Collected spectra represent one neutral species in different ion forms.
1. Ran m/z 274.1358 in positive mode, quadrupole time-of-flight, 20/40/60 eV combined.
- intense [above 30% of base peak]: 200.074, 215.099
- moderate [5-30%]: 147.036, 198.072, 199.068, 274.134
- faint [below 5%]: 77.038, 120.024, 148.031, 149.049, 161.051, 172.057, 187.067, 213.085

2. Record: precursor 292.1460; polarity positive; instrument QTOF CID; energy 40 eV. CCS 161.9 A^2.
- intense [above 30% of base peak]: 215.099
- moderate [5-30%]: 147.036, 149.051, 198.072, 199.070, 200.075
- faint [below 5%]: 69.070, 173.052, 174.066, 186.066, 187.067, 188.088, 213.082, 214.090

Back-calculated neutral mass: 291.1391 from 274.1358 as [M+H-H2O]+; 291.1387 from 292.1460 as [M+H]+.
- What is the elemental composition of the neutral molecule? C15H18FN3O2
- What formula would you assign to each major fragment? from the [M+H]+ precursor, 215.099 C13H12FN2+, 200.075 C12H9FN2+, 198.072 C13H9FN+, 149.051 C8H6FN2+, 147.036 C8H4FN2+
- In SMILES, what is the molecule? c1c(F)ccc(N2CCCC(O)(CC(=O)NC)C2)c1C#N
